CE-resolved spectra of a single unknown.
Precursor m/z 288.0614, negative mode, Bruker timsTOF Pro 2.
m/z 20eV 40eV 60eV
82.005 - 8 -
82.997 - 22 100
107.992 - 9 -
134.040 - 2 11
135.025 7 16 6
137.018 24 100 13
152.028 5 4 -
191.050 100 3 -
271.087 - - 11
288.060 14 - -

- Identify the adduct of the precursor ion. [M-H]-
- Product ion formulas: 82.997 C4H3S-
- Determine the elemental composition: C14H12FN3OS
- Candidate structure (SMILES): Fc1ccc(Cc2nnc(NCc3ccsc3)o2)cc1
